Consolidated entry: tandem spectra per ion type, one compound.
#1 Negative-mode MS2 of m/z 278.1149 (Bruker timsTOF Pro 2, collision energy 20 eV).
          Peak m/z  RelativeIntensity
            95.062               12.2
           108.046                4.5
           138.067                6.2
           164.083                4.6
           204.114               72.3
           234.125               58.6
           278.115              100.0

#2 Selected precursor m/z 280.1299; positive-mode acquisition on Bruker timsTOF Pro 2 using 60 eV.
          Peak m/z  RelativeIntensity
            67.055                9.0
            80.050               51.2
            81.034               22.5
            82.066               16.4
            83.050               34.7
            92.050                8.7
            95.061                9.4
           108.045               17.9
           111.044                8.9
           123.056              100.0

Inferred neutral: 279.1222 from 278.1149 as [M-H]-; 279.1226 from 280.1299 as [M+H]+
- Formula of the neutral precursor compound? C13H17N3O4
- Major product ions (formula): from the [M+H]+ precursor, 123.056 C6H7N2O+; 108.045 C6H6NO+; 83.050 C5H7O+; 81.034 C5H5O+; 80.050 C5H6N+
- SMILES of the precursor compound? Cc1cnn(C)c1C(=O)N1CC2COCC2(C(=O)O)C1
